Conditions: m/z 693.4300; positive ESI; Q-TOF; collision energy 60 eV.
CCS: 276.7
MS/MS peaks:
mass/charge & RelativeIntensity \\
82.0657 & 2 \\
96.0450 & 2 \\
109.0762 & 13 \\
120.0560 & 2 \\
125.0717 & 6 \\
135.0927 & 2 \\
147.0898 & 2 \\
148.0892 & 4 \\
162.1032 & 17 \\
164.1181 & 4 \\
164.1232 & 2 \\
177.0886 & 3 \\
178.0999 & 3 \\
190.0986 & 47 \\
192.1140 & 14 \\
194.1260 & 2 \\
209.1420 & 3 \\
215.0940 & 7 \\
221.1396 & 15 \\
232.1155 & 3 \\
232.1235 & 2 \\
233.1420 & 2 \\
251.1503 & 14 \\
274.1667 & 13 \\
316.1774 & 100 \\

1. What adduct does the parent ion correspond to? [2M+H]+
2. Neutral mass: 346.2117
3. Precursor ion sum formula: C34H53N12O4+
4. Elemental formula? C17H26N6O2
5. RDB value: 8
6. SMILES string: n1c(CNC2CC(=O)N(C)C2c2cnn(C)c2C)noc1C(C)(C)C
